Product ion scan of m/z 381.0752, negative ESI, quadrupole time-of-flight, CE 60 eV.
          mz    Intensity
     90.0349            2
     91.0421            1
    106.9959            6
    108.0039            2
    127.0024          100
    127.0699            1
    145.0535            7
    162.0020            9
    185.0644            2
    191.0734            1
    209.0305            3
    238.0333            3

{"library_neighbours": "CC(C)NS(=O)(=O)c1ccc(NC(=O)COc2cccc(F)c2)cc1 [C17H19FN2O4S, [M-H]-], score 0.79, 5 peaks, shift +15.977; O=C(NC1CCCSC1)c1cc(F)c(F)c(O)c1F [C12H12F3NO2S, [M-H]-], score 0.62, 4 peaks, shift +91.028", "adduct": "[M-H]-", "neutral_mass": "382.0821", "candidate_formulas": "C17H19FN2O3S2 (+1.0 ppm), C13H20Cl2N4O5 (+3.7 ppm), C17H16F2N2O4S (+6.8 ppm); 186 CHNOPSFCl formulas within 10 ppm", "formula": "C17H19FN2O3S2", "fragments": "238.0333 C14H8NOS-, 162.0020 C8H4NOS-, 145.0535 C9H7NO-, 127.0024 C6H4FS-, 106.9959 C6H3S-", "rdbe": "9", "smiles": "CC(Sc1ccccc1F)C(=O)Nc1cccc(S(=O)(=O)N(C)C)c1"}
